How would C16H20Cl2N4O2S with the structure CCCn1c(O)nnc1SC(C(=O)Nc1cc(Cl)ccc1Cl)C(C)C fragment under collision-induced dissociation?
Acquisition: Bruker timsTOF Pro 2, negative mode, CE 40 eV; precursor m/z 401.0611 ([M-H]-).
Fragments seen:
# m/z (Th) | Abund
158.039 | 999
115.034 | 129
157.032 | 117
72.986 | 88
71.979 | 40
159.973 | 27
285.031 | 22
Collision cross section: 190.4
